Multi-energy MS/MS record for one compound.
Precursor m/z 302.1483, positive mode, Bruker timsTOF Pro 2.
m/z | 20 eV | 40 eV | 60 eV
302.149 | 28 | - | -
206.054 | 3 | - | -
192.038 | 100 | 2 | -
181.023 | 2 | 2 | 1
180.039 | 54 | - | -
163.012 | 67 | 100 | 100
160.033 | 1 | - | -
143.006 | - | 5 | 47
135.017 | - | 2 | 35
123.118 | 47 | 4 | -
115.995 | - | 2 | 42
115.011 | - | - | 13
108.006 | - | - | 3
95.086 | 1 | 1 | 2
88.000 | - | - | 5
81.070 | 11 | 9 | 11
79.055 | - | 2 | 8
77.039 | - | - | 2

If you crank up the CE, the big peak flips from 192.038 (C6H5F3N3O+) to 163.012 (C5H2F3N2O+).
ADDUCT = [M+H]+
FRAGMENTS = 192.038 C6H5F3N3O+; 180.039 C5H5F3N3O+; 163.012 C5H2F3N2O+; 143.006 C5HF2N2O+; 135.017 C4H2F3N2+; 123.118 C9H15+; 115.011 C4HF2N2+; 81.070 C6H9+
FORMULA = C14H18F3N3O
SMILES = CC(C)C1N(C(=O)c2nc[nH]c2C(F)(F)F)CC12CCC2
